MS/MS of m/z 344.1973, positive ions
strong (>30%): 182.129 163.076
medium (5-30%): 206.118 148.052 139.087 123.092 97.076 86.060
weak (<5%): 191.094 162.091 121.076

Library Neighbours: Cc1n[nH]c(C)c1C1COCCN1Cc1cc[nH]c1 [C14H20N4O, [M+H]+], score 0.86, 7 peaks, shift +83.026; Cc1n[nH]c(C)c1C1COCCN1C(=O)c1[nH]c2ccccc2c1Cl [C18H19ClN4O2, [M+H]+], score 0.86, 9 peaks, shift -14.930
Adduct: [M+H]+
Candidate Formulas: C19H25N3O3 (+1.3 ppm), C14H26ClN7O (+3.8 ppm), C13H26N7O2P (+4.3 ppm); 38 CHNOPSFCl formulas within 10 ppm
Formula: C19H25N3O3
Precursor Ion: C19H26N3O3+
Fragments: 206.118 C12H16NO2+; 182.129 C9H16N3O+; 163.076 C10H11O2+; 139.087 C7H11N2O+; 97.076 C5H9N2+
Name: 2-[3-(3,5-dimethyl-1H-pyrazol-4-yl)morpholine-4-carbonyl]-5-(propan-2-yl)phenol
Smiles: Cc1n[nH]c(C)c1C1COCCN1C(=O)c1ccc(C(C)C)cc1O
Instrument: Bruker timsTOF Pro 2
Collision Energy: 40 eV
Ccs: 192.1
